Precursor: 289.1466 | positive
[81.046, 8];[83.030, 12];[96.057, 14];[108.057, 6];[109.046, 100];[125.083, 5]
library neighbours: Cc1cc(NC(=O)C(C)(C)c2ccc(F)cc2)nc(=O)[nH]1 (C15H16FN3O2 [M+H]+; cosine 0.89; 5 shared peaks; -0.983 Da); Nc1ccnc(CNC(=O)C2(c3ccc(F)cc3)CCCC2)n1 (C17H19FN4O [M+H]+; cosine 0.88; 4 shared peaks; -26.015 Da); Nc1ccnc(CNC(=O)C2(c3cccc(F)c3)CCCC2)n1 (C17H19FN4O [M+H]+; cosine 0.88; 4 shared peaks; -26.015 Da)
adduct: [M+H]+
candidate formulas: C14H24O4S (-0.7 ppm), C7H19ClF2N8 (+1.4 ppm), C15H17FN4O (+2.4 ppm), C10H17F5N4 (+6.9 ppm); 23 CHNOPSFCl formulas within 10 ppm
formula: C15H17FN4O
fragments: 109.046 C7H6F+
diagnostic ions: 109.046 = fluorobenzyl
smiles: CC(Cc1cccc(F)c1)C(=O)NCc1nccc(N)n1
name: N-[(4-aminopyrimidin-2-yl)methyl]-3-(3-fluorophenyl)-2-methylpropanamide
instrument: Bruker timsTOF Pro 2
collision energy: 60 eV
ccs: 161.1
